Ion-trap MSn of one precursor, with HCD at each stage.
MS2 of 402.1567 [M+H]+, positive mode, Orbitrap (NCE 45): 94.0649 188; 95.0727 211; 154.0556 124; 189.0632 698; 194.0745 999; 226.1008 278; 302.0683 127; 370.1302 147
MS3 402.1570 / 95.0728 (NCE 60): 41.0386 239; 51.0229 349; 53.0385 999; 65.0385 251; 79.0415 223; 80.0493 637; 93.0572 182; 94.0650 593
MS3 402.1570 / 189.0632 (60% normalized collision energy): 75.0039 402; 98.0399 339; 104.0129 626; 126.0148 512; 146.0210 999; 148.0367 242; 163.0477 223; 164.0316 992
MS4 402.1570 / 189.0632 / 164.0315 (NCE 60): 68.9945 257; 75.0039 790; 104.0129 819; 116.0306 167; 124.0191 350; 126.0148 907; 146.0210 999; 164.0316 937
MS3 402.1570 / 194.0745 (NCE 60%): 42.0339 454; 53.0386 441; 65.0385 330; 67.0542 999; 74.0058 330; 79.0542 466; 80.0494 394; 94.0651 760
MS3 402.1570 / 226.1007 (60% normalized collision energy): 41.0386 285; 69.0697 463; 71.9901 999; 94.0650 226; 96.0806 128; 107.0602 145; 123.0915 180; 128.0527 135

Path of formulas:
C17H23F3N5OS+, minus C9H15N3OS gives C8H8F3N2+
C17H23F3N5OS+, minus C8H11F3N2O gives C9H12N3S+
C17H23F3N5OS+, minus C7H7F3N2 gives C10H16N3OS+
Formula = C17H22F3N5OS
Smiles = COCc1nsc(N2CCC(CN(C)c3cc(C(F)(F)F)ccn3)CC2)n1
